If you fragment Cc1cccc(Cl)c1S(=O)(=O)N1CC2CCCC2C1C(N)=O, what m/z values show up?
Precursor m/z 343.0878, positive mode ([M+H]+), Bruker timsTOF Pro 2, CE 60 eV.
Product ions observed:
# dominant (over 30%)
125.0159 [C7H6Cl+]
# intermediate (5 to 30%)
89.0391 [C7H5+] 99.0001 110.0969 [C7H12N+]
CCS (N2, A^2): 168.1
